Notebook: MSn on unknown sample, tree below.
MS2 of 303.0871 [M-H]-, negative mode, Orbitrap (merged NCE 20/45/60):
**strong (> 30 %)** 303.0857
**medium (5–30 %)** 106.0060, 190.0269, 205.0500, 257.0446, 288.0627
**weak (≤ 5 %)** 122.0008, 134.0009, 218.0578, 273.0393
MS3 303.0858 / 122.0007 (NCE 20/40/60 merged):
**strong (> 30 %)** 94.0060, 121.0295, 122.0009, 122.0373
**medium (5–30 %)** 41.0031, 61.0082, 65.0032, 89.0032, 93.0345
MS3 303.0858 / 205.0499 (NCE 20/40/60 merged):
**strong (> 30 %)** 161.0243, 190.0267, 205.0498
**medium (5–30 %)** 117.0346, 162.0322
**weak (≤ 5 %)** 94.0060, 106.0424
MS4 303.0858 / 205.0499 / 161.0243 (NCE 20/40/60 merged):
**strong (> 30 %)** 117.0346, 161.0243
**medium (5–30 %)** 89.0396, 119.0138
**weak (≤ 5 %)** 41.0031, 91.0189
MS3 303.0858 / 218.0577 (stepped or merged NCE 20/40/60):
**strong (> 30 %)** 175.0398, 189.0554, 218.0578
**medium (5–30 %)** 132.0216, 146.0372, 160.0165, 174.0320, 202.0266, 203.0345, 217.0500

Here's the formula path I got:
C16H15O6-, minus C10H13O3 gives C6H2O3-
C16H15O6-, minus C5H6O2 gives C11H9O4-, minus C2H4O gives C9H5O3-
C16H15O6-, minus C4H5O2 gives C12H10O4-
Question: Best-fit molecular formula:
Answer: C16H16O6
Question: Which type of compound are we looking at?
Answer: Organoheterocyclic compounds / Benzofurans
Question: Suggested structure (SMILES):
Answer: COC1=CC(=O)CC(C)C12Oc1cc(OC)cc(O)c1C2=O
